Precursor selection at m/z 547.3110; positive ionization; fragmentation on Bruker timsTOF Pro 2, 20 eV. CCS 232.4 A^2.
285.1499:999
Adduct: [2M+Na]+
Formula: C11H20F2N4O
Precursor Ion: C22H40F4N8NaO2+
